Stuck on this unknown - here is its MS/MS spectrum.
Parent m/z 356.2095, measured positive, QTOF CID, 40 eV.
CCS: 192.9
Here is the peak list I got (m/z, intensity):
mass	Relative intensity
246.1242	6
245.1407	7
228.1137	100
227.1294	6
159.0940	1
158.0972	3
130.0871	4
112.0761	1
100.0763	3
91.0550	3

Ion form [M+H]+; neutral M computed as 356.2095 - 1.0073 = 355.2022.
For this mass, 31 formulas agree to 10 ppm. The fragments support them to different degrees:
C10H27FN9O2P +3.6 ppm, 100%
C19H25N5O2 +3.9 ppm, 99%
C11H29N7O4S +5.8 ppm, 96%
Equal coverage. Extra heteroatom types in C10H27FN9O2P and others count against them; C19H25N5O2 stands (+3.9 ppm, RDBE 10).
Interpretation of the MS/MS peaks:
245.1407 C13H17N4O+, loss of C6H9NO
228.1137 C13H14N3O+, loss of C6H12N2O
227.1294 C13H15N4+, loss of C6H11NO2
Cleavage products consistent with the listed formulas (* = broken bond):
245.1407 *N(*)C(=O)c1nc(C)n(-c2ccccc2C(C)C)n1
228.1137 *C(=O)c1nc(C)n(-c2ccccc2C(C)C)n1
Record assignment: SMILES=CCNC(=O)C1CN(C(=O)c2nc(C)n(-c3ccccc3C(C)C)n2)C1; formula=C19H25N5O2
